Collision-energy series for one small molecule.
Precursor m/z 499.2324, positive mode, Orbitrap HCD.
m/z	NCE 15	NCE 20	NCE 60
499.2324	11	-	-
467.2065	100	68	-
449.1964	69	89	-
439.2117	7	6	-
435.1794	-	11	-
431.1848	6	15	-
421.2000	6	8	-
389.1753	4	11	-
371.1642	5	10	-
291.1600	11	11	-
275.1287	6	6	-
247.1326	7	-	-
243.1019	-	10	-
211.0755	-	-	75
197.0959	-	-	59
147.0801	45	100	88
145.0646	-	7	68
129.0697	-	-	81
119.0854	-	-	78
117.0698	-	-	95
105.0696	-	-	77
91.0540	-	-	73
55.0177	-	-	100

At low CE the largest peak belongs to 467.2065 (C27H31O7+); by high CE, 55.0177 (C3H3O+) is largest.
Adduct	[M+H]+
Formula	C28H34O8
Class	Triterpenoids
Name	Deacetylnimbin
Smiles	COC(=O)CC1C2(C)C3=C(C)C(c4ccoc4)CC3OC2C(O)C2C(C)(C(=O)OC)C=CC(=O)C21C
Reported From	Azadirachta indica
